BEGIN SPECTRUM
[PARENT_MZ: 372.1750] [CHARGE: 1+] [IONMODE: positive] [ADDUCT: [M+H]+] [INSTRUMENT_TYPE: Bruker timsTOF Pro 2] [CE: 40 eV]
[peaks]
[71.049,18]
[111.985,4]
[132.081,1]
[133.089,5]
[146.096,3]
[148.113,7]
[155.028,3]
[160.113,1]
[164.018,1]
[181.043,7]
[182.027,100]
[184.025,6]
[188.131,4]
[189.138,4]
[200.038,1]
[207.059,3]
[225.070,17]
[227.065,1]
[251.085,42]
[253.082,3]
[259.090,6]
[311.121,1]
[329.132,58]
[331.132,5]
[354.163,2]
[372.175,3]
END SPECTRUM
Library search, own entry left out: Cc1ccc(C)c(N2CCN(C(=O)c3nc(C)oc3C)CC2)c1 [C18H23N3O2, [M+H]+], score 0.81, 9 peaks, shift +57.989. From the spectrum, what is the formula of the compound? C20H25N3O2S. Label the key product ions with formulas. 329.132 C18H21N2O2S+; 189.138 C12H17N2+; 188.131 C12H16N2+; 182.027 C8H8NO2S+; 181.043 C8H9N2OS+; 148.113 C10H14N+; 133.089 C9H11N+; 71.049 C4H7O+. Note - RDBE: 10. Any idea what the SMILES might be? N1(C(=O)c2csc(C3CCCO3)n2)CCN(c2cccc(C)c2C)CC1.
